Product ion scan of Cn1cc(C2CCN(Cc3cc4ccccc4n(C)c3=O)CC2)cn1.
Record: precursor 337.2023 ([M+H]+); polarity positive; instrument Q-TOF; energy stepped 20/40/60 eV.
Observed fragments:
ABUNDANT (over 30%): m/z 144.081 172.076 337.203
LESS ABUNDANT (5 to 30%): m/z 143.074
LOW ABUNDANCE (up to 5%): m/z 103.055 115.055 117.068 128.051
